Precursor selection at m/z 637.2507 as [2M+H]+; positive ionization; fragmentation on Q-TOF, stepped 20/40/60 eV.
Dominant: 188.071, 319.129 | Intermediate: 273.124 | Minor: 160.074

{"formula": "C16H18N2O5", "fragments": "319.129 C16H19N2O5+; 273.124 C15H17N2O3+; 188.071 C11H10NO2+", "smiles": "C(=O)(c1cccc(N2CCCC2=O)c1)N1CCOC(C(=O)O)C1"}
